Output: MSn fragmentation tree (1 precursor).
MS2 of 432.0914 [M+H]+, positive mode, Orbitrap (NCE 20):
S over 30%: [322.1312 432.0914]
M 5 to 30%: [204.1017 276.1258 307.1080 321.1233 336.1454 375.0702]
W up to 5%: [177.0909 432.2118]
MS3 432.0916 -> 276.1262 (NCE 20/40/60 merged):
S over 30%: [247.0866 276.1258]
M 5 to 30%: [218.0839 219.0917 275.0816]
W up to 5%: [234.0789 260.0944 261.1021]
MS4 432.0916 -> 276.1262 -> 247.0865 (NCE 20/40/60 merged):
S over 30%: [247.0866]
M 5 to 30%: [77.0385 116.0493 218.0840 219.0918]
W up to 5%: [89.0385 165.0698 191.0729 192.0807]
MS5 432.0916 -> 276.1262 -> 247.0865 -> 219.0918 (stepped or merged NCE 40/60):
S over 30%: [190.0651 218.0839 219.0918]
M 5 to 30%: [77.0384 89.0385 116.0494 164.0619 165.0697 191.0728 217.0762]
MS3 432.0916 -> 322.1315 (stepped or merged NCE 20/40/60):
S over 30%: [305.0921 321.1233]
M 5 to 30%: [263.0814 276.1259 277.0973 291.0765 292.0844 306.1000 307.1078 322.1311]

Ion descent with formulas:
C20H23BrN3O3+ -(C2H7BrNO2)-> C18H16N2O+ -(C2H5)-> C16H11N2O+ -(CO)-> C15H11N2+
C20H23BrN3O3+ -(CH5BrN)-> C19H18N2O3+
FORMULA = C20H22BrN3O3
SMILES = CNC(=O)N1N=C(c2ccc(Br)cc2)c2cc(OC)c(OC)cc2CC1C
